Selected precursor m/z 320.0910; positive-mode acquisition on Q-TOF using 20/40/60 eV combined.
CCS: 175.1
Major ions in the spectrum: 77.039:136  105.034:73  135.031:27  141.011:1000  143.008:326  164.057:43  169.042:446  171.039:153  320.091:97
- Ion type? [M+H]+
- Identify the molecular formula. C14H14ClN5O2
- Which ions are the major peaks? 169.042 C9H10ClO+, 164.057 C6H6N5O+, 141.011 C7H6ClO+, 105.034 C7H5O+, 77.039 C6H5+
- Indicative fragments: 77.039 = phenyl
- Which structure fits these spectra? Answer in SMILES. c12cn[nH]c1[nH]c(NCc1ccc(OCC)c(Cl)c1)nc2=O
- Compound: 6-{[(3-chloro-4-ethoxyphenyl)methyl]amino}-1H,4H,7H-pyrazolo[3,4-d]pyrimidin-4-one
